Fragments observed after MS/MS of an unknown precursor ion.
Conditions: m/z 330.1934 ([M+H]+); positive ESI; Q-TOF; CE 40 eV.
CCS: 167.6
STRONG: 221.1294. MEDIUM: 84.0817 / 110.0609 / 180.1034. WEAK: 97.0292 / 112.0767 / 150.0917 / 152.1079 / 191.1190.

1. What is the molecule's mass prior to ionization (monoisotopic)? 329.1852
2. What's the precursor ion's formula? C17H24N5O2+
3. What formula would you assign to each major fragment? 221.1294 C12H17N2O2+, 180.1034 C10H14NO2+, 110.0609 C6H8NO+, 84.0817 C5H10N+
4. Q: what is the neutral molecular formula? C17H23N5O2
5. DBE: 9
6. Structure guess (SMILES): Cc1noc(C)c1CC(=O)N1CCCC1Cn1cc(C2CC2)nn1
